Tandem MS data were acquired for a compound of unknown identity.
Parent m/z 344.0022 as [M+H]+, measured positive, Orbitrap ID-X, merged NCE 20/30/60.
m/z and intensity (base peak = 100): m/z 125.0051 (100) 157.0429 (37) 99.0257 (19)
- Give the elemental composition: C13H11Cl2N3O2S
- Which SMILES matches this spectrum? Cc1ccsc1C(=O)NNC(=O)Nc1ccc(Cl)c(Cl)c1
